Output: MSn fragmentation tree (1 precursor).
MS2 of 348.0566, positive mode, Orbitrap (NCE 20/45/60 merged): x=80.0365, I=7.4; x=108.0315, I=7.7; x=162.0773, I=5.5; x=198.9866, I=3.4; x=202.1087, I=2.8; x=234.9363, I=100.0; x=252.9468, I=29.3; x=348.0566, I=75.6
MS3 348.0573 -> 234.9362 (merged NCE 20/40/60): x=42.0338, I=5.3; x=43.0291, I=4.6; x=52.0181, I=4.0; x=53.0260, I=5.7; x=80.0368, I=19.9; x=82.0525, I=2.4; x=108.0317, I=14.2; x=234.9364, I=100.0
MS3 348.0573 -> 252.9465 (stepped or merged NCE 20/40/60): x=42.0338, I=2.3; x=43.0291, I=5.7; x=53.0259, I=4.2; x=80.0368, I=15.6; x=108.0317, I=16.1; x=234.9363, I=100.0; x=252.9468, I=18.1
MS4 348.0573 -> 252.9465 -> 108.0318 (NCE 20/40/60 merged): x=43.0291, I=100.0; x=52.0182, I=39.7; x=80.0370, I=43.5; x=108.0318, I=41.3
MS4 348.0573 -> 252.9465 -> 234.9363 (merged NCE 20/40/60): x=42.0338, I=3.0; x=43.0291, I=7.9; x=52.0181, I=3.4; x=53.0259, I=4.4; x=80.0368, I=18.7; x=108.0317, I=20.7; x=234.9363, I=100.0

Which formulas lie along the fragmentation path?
C12H19IN3O+ -(C7H15N)-> C5H4IN2O+
Question: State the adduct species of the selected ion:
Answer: [M+H]+
Question: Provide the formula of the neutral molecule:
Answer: C12H18IN3O
Question: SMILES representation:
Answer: CC1CC(C)CN(C(=O)c2nn(C)cc2I)C1
